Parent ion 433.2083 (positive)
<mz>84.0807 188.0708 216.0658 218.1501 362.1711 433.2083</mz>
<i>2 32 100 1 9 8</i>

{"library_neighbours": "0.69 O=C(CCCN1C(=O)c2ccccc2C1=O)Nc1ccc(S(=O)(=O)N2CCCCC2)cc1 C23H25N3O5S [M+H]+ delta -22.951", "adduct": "[M+H]+", "candidate_formulas": "C21H28N4O6 (+0.3 ppm), C19H33N2O7P (-3.5 ppm), C20H33ClN2O6 (-3.9 ppm), C18H34F2O7S (+3.9 ppm); 71 CHNOPSFCl formulas within 5 ppm", "formula": "C21H28N4O6", "fragments": "362.1711 C18H24N3O5+, 216.0658 C12H10NO3+, 188.0708 C11H10NO2+", "smiles": "Cc1c(CC(=O)NCCCCC(NC(=O)C(C)N)C(=O)O)c(=O)oc2cc(N)ccc12", "name": "D-Ala-Lys-AMCA", "instrument": "Orbitrap ID-X", "collision_energy": "NCE 20%"}
